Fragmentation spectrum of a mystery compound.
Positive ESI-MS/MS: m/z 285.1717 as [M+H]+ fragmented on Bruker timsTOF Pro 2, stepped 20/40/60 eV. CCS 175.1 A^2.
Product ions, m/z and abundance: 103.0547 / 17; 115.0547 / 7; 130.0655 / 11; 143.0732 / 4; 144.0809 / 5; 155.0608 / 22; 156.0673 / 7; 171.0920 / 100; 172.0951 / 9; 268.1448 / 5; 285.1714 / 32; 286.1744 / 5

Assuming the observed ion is [M+H]+, M is 285.1717 - 1.0073 = 284.1644 Da.
Taking C16H20N4O from the 16 candidates at 10 ppm (+2.5 ppm error, RDBE 9).
Annotated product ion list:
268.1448 C16H18N3O+, loss of ammonia (H3N)
171.0920 C11H11N2+, loss of C5H10N2O
155.0608 C10H7N2+, loss of C6H14N2O
144.0809 C10H10N+, loss of C6H11N3O
143.0732 C10H9N+, loss of C6H12N3O
130.0655 C9H8N+, loss of C7H13N3O
115.0547 C9H7+, loss of C7H14N4O
103.0547 C8H7+, loss of C8H14N4O
Portions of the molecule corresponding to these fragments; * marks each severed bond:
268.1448 *C(=O)C1CCN(Cc2cccc(-c3cnn(C)c3)c2)C1
171.0920 *Cc1cccc(-c2cnn(C)c2)c1
155.0608 *c1cccc(-c2cnn(C)c2)c1
With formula C16H20N4O, the structure that explains the spectrum is Cn1cc(-c2cccc(CN3CCC(C(N)=O)C3)c2)cn1.
